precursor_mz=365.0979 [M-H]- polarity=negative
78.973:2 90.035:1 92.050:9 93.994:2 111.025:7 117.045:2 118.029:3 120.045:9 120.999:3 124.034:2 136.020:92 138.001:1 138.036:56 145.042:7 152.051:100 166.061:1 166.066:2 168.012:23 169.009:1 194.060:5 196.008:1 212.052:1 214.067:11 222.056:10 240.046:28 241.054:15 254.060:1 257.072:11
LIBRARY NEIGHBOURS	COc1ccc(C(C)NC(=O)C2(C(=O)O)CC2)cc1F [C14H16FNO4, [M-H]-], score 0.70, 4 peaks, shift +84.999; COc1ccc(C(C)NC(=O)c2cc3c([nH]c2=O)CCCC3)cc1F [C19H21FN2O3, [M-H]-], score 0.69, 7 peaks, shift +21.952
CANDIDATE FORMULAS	C17H19FN2O4S (+0.6 ppm), C13H24ClN4O2PS (+1.5 ppm), C12H17ClF6N4 (+1.6 ppm), C18H15FN6S (-3.1 ppm), C15H25Cl2N2O2P (+5.8 ppm); 127 CHNOPSFCl formulas within 10 ppm
FORMULA	C17H19FN2O4S
RDBE	9
GROUPS	amide, methoxy, aniline nitrogen, sulfonamide, benzene ring, aryl fluoride
SMILES	COc1ccc(CN(C)C(=O)c2ccccc2NS(C)(=O)=O)cc1F
INSTRUMENT	Bruker timsTOF Pro 2
COLLISION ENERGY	60 eV
CCS	193.1
